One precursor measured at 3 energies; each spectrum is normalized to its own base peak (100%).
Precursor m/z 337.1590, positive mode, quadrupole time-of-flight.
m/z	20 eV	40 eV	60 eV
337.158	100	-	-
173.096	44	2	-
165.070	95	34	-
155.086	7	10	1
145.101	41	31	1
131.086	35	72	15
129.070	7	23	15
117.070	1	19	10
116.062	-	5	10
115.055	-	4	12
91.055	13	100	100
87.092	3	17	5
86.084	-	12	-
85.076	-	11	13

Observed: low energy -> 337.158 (C17H25N2O3S+) base peak; high energy -> 91.055 (C7H7+) base peak.
1. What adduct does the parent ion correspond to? [M+H]+
2. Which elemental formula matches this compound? C17H24N2O3S
3. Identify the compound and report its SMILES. CS(=O)(=O)N1CCN(C(=O)CC2CC2Cc2ccccc2)CC1
4. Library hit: rac-2-[(1R,2R)-2-benzylcyclopropyl]-1-(4-methanesulfonylpiperazin-1-yl)ethan-1-one
